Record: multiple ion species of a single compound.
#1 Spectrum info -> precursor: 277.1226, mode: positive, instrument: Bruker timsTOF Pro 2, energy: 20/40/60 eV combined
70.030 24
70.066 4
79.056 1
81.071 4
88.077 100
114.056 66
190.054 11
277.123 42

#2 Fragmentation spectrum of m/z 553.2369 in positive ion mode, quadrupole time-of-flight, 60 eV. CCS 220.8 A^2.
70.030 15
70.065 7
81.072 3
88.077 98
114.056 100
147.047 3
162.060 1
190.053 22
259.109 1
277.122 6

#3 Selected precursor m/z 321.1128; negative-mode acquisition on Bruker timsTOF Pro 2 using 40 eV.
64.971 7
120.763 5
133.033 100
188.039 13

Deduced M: 276.1153 from 277.1226 as [M+H]+, 276.1148 from 553.2369 as [2M+H]+, 276.1146 from 321.1128 as [M+HCOO]-.
1. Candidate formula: C11H20N2O4S
2. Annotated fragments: from the [2M+H]+ precursor, 190.053 C7H12NO3S+, 114.056 C5H8NO2+, 88.077 C4H10NO+, 70.065 C4H8N+, 70.030 C3H4NO+
3. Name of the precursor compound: N-[(1,1-dioxo-1lambda6-thian-2-yl)methyl]morpholine-4-carboxamide
4. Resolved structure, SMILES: O=C(NCC1CCCCS1(=O)=O)N1CCOCC1
